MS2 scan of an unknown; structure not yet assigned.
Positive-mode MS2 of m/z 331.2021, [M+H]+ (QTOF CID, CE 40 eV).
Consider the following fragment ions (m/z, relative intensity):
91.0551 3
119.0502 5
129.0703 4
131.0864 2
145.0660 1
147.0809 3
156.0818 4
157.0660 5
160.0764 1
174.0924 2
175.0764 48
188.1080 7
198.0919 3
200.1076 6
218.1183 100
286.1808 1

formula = C19H26N2O3
smiles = CC(C)CC1C(=O)NCCN1C(=O)c1cccc(C2CCOC2)c1
